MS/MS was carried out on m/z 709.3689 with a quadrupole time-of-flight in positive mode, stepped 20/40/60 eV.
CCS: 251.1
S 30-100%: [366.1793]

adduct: [2M+Na]+
neutral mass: 343.1896
formula: C19H25N3O3
fragments: 366.1793 C19H25N3NaO3+
